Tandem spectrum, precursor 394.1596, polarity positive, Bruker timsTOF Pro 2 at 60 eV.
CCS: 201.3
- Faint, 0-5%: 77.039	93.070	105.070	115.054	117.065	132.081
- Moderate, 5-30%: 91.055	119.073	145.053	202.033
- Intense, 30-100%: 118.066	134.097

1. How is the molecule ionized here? [M+H]+
2. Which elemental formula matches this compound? C22H23N3O2S
3. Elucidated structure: CN(Cc1ccccc1N(C)C)C(=O)c1cnc(-c2ccc3c(c2)CCO3)s1
